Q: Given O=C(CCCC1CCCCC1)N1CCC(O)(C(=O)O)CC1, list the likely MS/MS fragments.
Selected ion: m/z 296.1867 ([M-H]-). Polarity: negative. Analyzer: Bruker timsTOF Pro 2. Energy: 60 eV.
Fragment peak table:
(234.1885,2) C15H24NO-;(168.1400,100) C10H18NO-;(151.1139,15) C10H15O-;(98.0617,7) C5H8NO-;(96.0456,3) C5H6NO-;(69.0346,37) C4H5O-
Collision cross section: 181.8
